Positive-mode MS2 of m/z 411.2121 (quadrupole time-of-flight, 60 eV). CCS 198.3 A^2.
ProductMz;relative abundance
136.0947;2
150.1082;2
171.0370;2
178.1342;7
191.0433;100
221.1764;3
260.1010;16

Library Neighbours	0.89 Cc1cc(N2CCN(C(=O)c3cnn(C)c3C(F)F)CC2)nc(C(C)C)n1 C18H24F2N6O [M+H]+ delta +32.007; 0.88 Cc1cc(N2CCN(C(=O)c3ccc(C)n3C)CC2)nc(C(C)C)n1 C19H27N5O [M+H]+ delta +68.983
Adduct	[M+H]+
Formula	C19H25F3N6O
Fragments	260.1010 C11H13F3N3O+, 221.1764 C12H21N4+, 191.0433 C7H6F3N2O+, 178.1342 C10H16N3+
Smiles	Cc1cc(N2CCN(C(=O)c3cn(CC(F)(F)F)nc3C)CC2)nc(C(C)C)n1
